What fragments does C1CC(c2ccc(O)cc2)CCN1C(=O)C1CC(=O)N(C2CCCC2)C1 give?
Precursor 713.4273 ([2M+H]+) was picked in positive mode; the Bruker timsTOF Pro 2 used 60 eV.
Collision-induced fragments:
No.,MZ,int,Annotation
1,69.070,2,C5H9+
2,98.097,80,C6H12N+
3,178.124,11,C11H16NO+
4,232.132,6,C14H18NO2+
5,260.128,100,C15H18NO3+
6,261.126,5,
7,272.131,3,C16H18NO3+
8,289.154,57,C16H21N2O3+
9,290.152,5,
10,357.217,24,C21H29N2O3+
CCS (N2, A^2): 274.0
